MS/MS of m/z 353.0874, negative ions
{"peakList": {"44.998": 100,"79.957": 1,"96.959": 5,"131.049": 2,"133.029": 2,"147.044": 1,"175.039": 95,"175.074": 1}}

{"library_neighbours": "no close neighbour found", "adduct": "[M+HCOO]-", "candidate_formulas": "C16H15ClF2N2 (0.0 ppm), C15H16O7 (-1.3 ppm), C12H16N6S2 (+4.6 ppm); 27 CHNOPSFCl formulas within 5 ppm", "formula": "C15H16O7", "rdbe": "8", "smiles": "Cc1cc(=O)oc2cc(OC3OCC(O)C(O)C3O)ccc12", "instrument": "Orbitrap ID-X", "collision_energy": "NCE 60"}
